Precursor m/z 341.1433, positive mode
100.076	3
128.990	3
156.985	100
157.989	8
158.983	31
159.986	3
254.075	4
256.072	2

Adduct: [M+H]+
Formula: C17H22ClFN2O2
Fragments: 254.075 C13H14ClFNO+, 156.985 C7H3ClFO+, 100.076 C5H10NO+
Rdbe: 7
Name: 4-{[1-(5-chloro-2-fluorobenzoyl)piperidin-4-yl]methyl}morpholine
Smiles: O=C(c1cc(Cl)ccc1F)N1CCC(CN2CCOCC2)CC1
Instrument: Bruker timsTOF Pro 2
Collision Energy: 40 eV
Ccs: 176.1
